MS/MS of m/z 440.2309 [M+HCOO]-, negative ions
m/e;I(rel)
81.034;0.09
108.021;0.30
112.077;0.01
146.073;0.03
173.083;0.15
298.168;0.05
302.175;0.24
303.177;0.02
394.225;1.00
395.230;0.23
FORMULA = C22H29N5O2
FRAGMENTS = 394.225 C22H28N5O2-; 298.168 C16H20N5O-; 173.083 C9H9N4-; 146.073 C8H8N3-; 108.021 C4H2N3O-; 81.034 C5H5O-
GROUPS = amide; pyridine; pyrazole
SMILES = O=C(Nc1cnn(Cc2ccccn2)c1)C1CCC(NC(=O)C2CCCC2)CC1
NAME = 4-cyclopentaneamido-N-{1-[(pyridin-2-yl)methyl]-1H-pyrazol-4-yl}cyclohexane-1-carboxamide
INSTRUMENT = Bruker timsTOF Pro 2
COLLISION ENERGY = 40 eV
CCS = 218.2
